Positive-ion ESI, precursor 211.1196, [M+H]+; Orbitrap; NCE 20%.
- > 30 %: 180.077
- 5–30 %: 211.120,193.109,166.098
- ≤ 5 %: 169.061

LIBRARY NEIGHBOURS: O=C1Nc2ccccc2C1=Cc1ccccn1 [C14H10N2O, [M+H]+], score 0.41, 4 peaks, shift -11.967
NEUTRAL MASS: 210.1117
FORMULA: C9H14N4O2
FRAGMENTS: 193.109 C9H13N4O+, 180.077 C8H10N3O2+
CLASS: Carboxylic acids and derivatives / Carboxylic acid derivatives
SMILES: CCn1cnc(C(=O)NC)c1C(=O)NC
NAME: Etimizol
